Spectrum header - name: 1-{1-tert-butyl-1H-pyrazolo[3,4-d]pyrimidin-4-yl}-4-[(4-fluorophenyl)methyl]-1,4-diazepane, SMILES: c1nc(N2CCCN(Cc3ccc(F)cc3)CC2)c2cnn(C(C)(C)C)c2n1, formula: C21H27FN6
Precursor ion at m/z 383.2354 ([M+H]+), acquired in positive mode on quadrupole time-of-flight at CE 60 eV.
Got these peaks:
83.029 -- 75 | 109.045 -- 1000 (C7H6F+) | 119.036 -- 38 (C5H3N4+) | 148.062 -- 306 (C6H6N5+) | 174.078 -- 34 (C8H8N5+) | 176.094 -- 320 (C8H10N5+) | 202.110 -- 21 (C10H12N5+)
